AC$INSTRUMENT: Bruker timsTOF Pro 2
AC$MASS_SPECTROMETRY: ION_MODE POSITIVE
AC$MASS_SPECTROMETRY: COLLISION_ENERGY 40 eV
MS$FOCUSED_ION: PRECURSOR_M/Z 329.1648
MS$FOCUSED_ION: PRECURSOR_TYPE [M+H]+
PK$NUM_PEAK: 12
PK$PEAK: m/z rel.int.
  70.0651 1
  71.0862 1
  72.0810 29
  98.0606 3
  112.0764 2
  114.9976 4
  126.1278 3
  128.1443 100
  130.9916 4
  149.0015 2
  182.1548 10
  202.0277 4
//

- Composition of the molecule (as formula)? C14H24N4O3S
- SMILES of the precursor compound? CC(C)CCN(C(=O)CCn1cc(S(N)(=O)=O)cn1)C1CC1
